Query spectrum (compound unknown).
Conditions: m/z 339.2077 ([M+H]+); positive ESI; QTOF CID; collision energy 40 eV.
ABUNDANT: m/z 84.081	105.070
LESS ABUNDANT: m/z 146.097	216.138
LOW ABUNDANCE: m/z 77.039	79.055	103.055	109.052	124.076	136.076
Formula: C21H26N2O2
Smiles: COc1ccccc1NC1CCN(C(=O)C(C)c2ccccc2)CC1
